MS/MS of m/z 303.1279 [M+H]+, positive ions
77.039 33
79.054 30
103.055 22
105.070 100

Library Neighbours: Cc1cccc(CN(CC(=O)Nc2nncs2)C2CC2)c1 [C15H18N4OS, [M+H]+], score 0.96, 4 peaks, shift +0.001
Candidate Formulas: C15H18N4OS (+1.6 ppm), C10H22O10 (-2.2 ppm), C13H20FN2O3P (+3.5 ppm), C9H23ClN4O3S (+8.9 ppm), C12H22N4OS2 (-9.5 ppm); 40 CHNOPSFCl formulas within 10 ppm
Formula: C15H18N4OS
Fragments: 105.070 C8H9+; 103.055 C8H7+; 79.054 C6H7+; 77.039 C6H5+
Diagnostic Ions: 77.039 = phenyl
Smiles: c1(CN(CC(=O)Nc2nncs2)C2CC2)ccc(C)cc1
Instrument: Bruker timsTOF Pro 2
Collision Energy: 60 eV
Ccs: 170.1
